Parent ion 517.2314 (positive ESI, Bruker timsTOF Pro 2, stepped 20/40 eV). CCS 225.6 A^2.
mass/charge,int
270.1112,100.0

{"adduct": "[2M+Na]+", "formula": "C14H17NO3"}
